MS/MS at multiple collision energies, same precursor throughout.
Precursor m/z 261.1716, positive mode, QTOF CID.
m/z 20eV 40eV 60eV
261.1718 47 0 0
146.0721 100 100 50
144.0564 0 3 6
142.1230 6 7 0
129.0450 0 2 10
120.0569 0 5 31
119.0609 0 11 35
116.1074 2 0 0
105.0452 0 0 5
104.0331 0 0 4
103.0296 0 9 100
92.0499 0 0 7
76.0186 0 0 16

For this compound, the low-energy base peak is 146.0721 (C8H8N3+) and the high-energy base peak is 103.0296 (C6H3N2+).
ADDUCT	[M+H]+
FRAGMENTS	146.0721 C8H8N3+, 120.0569 C6H6N3+, 119.0609 C7H7N2+, 103.0296 C6H3N2+, 76.0186 C5H2N+
FORMULA	C14H20N4O
SMILES	N#Cc1ccc(NCCN2CCC(CO)CC2)nc1
NAME	6-({2-[4-(hydroxymethyl)piperidin-1-yl]ethyl}amino)pyridine-3-carbonitrile
